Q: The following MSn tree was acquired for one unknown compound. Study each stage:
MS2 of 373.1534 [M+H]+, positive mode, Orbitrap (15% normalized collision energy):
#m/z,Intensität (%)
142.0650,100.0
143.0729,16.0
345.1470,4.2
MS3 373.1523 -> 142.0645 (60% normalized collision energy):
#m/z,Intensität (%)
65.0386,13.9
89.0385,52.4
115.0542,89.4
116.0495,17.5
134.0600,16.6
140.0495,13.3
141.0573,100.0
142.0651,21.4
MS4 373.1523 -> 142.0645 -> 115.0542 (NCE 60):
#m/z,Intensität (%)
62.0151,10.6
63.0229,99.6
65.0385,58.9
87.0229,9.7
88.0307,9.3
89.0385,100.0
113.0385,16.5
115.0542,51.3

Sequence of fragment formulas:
C19H17N8O+ -(C9H9N7O)-> C10H8N+ -(CHN)-> C9H7+
Anyone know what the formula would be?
C19H16N8O
Proposed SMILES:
OCCn1cc(-c2cnc3nnn(Cc4ccc5ncccc5c4)c3n2)cn1
